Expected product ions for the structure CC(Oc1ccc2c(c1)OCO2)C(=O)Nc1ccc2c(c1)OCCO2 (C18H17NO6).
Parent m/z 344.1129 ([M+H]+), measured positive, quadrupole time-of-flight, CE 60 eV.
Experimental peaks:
67.0419 12
77.0387 19 C6H5+
79.0542 12 C6H7+
91.0545 30 C7H7+
95.0368 100 C5H5NO+
107.0492 15 C7H7O+
122.0608 30 C7H8NO+
150.0566 13 C8H8NO2+
151.0635 37 C8H9NO2+
163.0758 35
178.0870 20 C10H12NO2+
CCS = 184.2
